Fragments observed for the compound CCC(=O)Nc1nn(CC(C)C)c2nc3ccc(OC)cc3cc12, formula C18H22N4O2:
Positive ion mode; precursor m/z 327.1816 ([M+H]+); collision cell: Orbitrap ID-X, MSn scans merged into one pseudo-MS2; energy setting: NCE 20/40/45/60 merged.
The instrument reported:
pk 215.093 999 (C11H11N4O+), pk 327.181 830 (C18H23N4O2+), pk 172.074 581, pk 271.119 396 (C14H15N4O2+), pk 253.108 189 (C14H13N4O+), pk 271.155 170 (C15H19N4O+), pk 144.068 162, pk 200.069 153
